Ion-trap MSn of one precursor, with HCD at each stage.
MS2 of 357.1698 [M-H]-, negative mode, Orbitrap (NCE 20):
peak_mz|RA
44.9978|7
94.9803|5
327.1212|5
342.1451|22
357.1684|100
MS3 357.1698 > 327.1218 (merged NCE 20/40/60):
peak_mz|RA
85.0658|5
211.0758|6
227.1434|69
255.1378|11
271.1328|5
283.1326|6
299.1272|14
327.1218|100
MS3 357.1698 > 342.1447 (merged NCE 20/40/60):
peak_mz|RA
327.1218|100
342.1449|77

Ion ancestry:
C21H25O5- -(C2H6)-> C19H19O5-
C21H25O5- -(CH3)-> C20H22O5-
1. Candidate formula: C21H26O5
2. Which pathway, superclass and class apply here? Shikimates and Phenylpropanoids; Diarylheptanoids; Biaryl type diarylheptanoids
3. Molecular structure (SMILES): COc1c2cc(c(O)c1OC)CCCCC(O)CCc1ccc(O)c-2c1
4. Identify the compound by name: Myricanol
